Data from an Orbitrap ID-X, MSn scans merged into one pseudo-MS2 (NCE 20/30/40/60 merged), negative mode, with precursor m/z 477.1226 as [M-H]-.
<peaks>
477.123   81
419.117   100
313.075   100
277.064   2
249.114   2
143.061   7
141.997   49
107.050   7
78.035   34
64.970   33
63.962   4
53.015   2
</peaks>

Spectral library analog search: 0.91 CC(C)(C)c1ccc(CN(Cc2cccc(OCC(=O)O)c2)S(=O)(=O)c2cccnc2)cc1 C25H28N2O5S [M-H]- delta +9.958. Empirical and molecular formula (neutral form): C24H22N4O5S. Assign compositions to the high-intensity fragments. 419.117 C22H19N4O3S-, 313.075 C15H13N4O2S-, 143.061 C9H7N2-, 141.997 C5H4NO2S-, 107.050 C7H7O-, 78.035 C5H4N-, 64.970 HO2S-, 63.962 O2S-. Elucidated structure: O=C(O)COc1cccc(CN(Cc2ccc(-n3cccn3)cc2)S(=O)(=O)c2cccnc2)c1. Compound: Taprenepag.
